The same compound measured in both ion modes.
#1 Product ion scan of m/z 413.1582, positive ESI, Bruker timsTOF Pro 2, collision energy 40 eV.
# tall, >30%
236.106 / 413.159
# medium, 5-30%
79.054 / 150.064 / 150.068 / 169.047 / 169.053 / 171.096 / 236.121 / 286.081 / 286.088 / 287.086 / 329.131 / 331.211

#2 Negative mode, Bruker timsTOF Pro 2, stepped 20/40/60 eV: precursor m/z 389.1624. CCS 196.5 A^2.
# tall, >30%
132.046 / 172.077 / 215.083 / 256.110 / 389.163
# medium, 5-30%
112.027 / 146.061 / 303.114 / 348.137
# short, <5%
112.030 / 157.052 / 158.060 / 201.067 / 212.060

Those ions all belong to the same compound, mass 390.1690 from 413.1582 as [M+Na]+, 390.1697 from 389.1624 as [M-H]-.
{"formula": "C22H22N4O3", "fragments": "from the [M-H]- precursor, 256.110 C14H14N3O2-; 215.083 C12H11N2O2-; 172.077 C11H10NO-; 146.061 C9H8NO-; 132.046 C8H6NO-", "smiles": "Cc1noc(C(C)NC(=O)C(Cc2ccccc2)N2Cc3ccccc3C2=O)n1"}
